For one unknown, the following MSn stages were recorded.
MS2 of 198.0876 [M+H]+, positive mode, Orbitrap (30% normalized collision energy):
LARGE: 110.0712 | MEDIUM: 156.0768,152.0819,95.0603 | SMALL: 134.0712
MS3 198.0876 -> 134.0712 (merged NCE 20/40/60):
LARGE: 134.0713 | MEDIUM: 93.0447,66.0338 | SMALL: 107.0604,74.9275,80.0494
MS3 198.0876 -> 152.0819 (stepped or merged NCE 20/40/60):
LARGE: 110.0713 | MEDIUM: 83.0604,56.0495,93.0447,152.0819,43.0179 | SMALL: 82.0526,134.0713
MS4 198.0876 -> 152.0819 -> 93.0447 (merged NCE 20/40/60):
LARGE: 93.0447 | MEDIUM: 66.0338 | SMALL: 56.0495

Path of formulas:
C8H12N3O3+ -(CH4O3)-> C7H8N3+
C8H12N3O3+ -(CH2O2)-> C7H10N3O+ -(C2H5NO)-> C5H5N2+
Q: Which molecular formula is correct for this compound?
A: C8H11N3O3
Q: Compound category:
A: Carboxylic acids and derivatives / Amino acids, peptides, and analogues
Q: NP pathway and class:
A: Amino acids and Peptides / Small peptides / Dipeptides
Q: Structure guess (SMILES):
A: CC(=O)NC(Cc1cnc[nH]1)C(=O)O
Q: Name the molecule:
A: N-Acetyl-L-histidine
